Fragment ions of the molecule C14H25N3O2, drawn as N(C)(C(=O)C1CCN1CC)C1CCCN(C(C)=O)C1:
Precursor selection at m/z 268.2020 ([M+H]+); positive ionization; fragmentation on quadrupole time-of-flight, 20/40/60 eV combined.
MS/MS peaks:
{"peaks": [[84.081,1.000,"C5H10N+"],[268.203,0.854,"C14H26N3O2+"],[211.145,0.295,"C11H19N2O2+"],[126.092,0.107,"C7H12NO+"],[157.135,0.044,"C8H17N2O+"],[181.134,0.041,"C10H17N2O+"],[169.135,0.038,"C9H17N2O+"],[139.123,0.033,"C8H15N2+"]]}
Ion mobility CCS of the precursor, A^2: 160.4
